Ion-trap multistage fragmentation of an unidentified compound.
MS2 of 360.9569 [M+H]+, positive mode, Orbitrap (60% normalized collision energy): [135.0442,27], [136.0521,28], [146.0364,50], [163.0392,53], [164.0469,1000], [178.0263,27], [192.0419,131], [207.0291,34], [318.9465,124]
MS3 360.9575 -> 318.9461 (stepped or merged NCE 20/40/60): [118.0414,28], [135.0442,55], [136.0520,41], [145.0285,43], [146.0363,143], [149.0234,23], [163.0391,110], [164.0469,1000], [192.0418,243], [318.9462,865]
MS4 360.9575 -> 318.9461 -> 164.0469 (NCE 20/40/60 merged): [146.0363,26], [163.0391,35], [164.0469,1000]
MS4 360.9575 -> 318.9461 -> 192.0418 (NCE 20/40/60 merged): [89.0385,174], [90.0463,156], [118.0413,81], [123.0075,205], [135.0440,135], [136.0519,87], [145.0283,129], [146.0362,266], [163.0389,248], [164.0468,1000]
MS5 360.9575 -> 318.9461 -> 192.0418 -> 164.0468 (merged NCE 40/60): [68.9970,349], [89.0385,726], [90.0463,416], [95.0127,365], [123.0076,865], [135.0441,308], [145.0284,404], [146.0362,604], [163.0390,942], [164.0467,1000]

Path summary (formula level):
C12H10IO5+ -(C2H2O)-> C10H8IO4+ -(CIO)-> C9H8O3+
C12H10IO5+ -(C2H2O)-> C10H8IO4+ -(I)-> C10H8O4+ -(CO)-> C9H8O3+
Question: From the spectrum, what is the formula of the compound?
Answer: C12H9IO5
Question: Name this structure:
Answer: 7-hydroxy-8-iodo-2-methyl-4-oxo-4H-chromen-5-yl acetate
Question: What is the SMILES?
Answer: CC(=O)Oc1cc(O)c(I)c2oc(C)cc(=O)c12
